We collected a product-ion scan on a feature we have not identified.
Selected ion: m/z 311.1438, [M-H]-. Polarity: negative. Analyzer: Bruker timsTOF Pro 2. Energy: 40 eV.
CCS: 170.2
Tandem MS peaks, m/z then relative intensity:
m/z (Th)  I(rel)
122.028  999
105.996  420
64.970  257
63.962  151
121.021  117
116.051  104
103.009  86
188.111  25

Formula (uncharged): C15H24N2O3S
Assigned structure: C(C)(C)NS(=O)(=O)Cc1ccccc1CNC(=O)C(C)C
